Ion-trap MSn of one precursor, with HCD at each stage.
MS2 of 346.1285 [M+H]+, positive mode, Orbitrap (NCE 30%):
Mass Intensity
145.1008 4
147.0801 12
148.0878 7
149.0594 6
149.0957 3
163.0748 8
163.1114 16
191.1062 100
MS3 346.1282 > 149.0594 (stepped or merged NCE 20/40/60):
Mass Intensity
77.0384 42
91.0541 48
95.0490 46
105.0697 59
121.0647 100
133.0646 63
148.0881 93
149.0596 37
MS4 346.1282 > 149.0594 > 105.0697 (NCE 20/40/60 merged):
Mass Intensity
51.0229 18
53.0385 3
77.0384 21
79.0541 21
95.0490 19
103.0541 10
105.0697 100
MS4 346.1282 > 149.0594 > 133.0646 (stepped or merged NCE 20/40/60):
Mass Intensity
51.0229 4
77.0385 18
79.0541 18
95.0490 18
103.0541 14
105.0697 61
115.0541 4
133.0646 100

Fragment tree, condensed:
C18H20NO6+ -(C9H11NO4)-> C9H9O2+ -(CO2)-> C8H9+
C18H20NO6+ -(C9H11NO4)-> C9H9O2+ -(O)-> C9H9O+
Q: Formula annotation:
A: C18H19NO6
Q: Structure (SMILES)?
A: CCOc1cc2c(cc1CNC(=O)c1ccc(C(=O)O)o1)OC(C)C2
Q: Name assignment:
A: 5-{[(5-ethoxy-2-methyl-2,3-dihydro-1-benzofuran-6-yl)methyl]carbamoyl}furan-2-carboxylic acid
